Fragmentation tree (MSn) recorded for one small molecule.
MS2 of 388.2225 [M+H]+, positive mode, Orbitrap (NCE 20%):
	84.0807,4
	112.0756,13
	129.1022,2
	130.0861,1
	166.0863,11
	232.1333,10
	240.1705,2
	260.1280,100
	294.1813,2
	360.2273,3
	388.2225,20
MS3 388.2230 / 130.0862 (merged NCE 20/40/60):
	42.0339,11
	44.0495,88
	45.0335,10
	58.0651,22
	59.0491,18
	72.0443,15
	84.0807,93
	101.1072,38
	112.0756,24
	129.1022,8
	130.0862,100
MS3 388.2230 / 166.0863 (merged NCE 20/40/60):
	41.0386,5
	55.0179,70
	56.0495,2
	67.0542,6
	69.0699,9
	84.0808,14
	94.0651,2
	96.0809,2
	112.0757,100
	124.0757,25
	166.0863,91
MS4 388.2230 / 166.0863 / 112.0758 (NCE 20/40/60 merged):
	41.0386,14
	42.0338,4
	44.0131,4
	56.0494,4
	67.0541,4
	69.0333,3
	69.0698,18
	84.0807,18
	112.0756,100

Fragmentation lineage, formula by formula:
C21H30N3O4+, minus C15H18N2O2 gives C6H12NO2+
C21H30N3O4+, minus C12H18N2O2 gives C9H12NO2+, minus C3H2O gives C6H10NO+
{"formula": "C21H29N3O4", "smiles": "CC1(C)C(=O)NCCN1C(=O)C1CCCN(C(=O)CCOc2ccccc2)C1"}
